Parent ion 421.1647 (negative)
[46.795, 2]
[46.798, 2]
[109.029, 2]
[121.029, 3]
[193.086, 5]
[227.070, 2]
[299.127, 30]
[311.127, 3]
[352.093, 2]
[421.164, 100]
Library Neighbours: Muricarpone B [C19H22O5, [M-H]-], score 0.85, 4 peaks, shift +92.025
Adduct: [M-H]-
Formula: C25H26O6
Fragments: 311.127 C19H19O4-; 299.127 C18H19O4-
Rdbe: 13
Np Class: Shikimates and Phenylpropanoids > Flavonoids
Name: Mulberrin
Smiles: CC(C)=CCc1c(-c2ccc(O)cc2O)oc2c(CC=C(C)C)c(O)cc(O)c2c1=O
Instrument: Orbitrap ID-X
Collision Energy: 20% (normalized)
